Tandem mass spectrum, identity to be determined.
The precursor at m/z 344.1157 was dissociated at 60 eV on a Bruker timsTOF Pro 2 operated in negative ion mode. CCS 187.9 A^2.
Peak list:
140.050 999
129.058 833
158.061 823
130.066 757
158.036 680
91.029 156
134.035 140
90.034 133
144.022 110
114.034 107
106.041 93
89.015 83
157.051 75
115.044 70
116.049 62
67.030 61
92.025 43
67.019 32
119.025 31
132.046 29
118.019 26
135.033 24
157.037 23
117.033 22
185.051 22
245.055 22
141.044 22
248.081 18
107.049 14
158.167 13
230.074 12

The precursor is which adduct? [M-H]-
What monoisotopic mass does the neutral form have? 345.1226
How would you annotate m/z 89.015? C5HN2-
What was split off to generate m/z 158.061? C9H6N4O
Elemental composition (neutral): C19H15N5O2
Structural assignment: Cc1nc(-c2ccco2)ccc1C(=O)Nc1ccc(-n2cccn2)nc1
